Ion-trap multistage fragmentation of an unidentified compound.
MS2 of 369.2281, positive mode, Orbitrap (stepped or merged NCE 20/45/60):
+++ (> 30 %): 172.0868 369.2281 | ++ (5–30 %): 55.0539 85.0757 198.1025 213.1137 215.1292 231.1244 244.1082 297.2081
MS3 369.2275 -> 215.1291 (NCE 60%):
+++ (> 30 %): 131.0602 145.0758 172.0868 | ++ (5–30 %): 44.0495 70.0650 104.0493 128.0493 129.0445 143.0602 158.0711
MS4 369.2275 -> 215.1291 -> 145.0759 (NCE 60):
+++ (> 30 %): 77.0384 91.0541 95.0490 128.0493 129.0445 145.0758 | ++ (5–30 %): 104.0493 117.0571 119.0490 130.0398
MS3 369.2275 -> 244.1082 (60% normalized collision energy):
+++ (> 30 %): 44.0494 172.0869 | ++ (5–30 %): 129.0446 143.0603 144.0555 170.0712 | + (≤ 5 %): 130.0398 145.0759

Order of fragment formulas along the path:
C21H29N4O2+ -(C9H14O2)-> C12H15N4+ -(C3H6N2)-> C9H9N2+
C21H29N4O2+ -(C8H15N)-> C13H14N3O2+
Adduct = [M+H]+
Formula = C21H28N4O2
Smiles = CCOC(=O)c1nc(N2CCN(C3CCCCC3)CC2)c2ccccc2n1
Name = ethyl 4-(4-cyclohexylpiperazin-1-yl)quinazoline-2-carboxylate
